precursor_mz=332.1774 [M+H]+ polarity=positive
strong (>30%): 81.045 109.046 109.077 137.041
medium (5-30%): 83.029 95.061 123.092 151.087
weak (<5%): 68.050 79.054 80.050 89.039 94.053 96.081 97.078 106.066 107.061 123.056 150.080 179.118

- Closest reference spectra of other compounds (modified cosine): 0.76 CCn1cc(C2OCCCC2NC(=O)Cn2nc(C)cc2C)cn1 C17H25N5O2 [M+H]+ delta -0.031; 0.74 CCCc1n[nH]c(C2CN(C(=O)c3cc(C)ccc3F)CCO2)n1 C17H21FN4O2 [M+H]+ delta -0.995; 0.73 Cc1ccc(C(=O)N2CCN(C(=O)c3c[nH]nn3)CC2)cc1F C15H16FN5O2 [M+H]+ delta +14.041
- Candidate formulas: C9H24F2N7O2P (+1.2 ppm), C18H22FN3O2 (+1.6 ppm), C13H23ClFN7 (+4.1 ppm), C13H28F2NO4P (-6.9 ppm), C16H21F4N3 (+8.9 ppm); 34 CHNOPSFCl formulas within 10 ppm
- Formula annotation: C18H22FN3O2
- Are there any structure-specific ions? 109.046 = fluorobenzyl
- Substructures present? amide, benzene ring, pyrazole, aryl fluoride
- Deduced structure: CCn1cc(C2OCCCC2NC(=O)c2cccc(C)c2F)cn1
- Compound: N-[(2R,3S)-2-(1-ethyl-1H-pyrazol-4-yl)oxan-3-yl]-2-fluoro-3-methylbenzamide
- MS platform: Bruker timsTOF Pro 2
- CE: 60 eV
- CCS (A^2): 180.2
